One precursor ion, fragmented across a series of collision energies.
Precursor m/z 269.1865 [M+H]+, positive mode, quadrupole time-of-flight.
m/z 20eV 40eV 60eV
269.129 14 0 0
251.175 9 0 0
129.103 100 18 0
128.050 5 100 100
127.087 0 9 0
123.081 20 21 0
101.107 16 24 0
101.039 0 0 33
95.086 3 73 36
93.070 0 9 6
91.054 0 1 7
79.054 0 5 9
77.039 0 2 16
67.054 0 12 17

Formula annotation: C14H24N2O3
Any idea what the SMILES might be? CN1CCCN(C(=O)C(O)C2CCCCC2)CC1=O
